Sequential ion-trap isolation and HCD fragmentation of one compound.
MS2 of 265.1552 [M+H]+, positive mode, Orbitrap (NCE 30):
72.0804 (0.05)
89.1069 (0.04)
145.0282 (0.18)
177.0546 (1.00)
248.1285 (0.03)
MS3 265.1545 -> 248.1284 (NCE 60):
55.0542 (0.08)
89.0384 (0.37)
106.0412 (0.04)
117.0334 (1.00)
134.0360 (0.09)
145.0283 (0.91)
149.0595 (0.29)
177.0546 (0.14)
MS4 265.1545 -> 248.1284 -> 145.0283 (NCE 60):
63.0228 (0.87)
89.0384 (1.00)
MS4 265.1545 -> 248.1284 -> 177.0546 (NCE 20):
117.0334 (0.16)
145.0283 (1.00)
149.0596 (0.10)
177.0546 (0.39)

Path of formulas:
C14H21N2O3+ -(H3N)-> C14H18NO3+ -(C5H13NO)-> C9H5O2+
C14H21N2O3+ -(H3N)-> C14H18NO3+ -(C4H9N)-> C10H9O3+
1. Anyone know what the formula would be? C14H20N2O3
2. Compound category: Phenylpropanoids and polyketides / Cinnamic acids and derivatives
3. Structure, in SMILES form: C(=CC(=O)NCCCCN)c1ccc(O)c(OC)c1
4. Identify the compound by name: Feruloylputrescine
5. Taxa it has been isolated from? Solanum tuberosum, Nicotiana tabacum
